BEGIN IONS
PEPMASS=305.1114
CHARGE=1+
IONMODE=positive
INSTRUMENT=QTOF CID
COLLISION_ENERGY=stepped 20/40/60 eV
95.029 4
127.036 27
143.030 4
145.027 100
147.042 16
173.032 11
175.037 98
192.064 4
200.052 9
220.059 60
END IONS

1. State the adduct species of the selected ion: [M+H]+
2. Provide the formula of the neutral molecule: C13H15F3N2O3
3. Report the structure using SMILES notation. CCCNC(=O)NC(=O)COc1cccc(C(F)(F)F)c1
